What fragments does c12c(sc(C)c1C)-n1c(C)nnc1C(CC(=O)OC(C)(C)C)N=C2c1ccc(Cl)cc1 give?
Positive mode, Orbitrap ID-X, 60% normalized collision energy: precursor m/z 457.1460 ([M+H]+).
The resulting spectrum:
84.0555	21
108.0555	8
109.0508	9
137.0152	13
218.0751	22
238.0563	17
273.0255	8
274.0458	100
289.0566	12
299.0413	9
341.0626	30
342.0705	20
